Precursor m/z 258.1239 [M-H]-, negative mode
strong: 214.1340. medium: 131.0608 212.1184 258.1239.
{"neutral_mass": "259.1321", "formula": "C14H17N3O2", "fragments": "214.1340 C13H16N3-; 212.1184 C13H14N3-; 131.0608 C8H7N2-", "rdbe": "8", "smiles": "CC(C)(C)c1cc(C(=O)O)nn1Cc1cccnc1", "instrument": "Orbitrap ID-X", "collision_energy": "NCE 20%"}
